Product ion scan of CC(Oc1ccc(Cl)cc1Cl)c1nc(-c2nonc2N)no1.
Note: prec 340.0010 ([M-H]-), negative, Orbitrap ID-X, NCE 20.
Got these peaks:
41.9980 3
109.0150 3 C3HN4O-
120.0197 3
136.0146 10
160.9558 100
178.0363 4 C6H4N5O2-
202.9663 6
229.9771 34
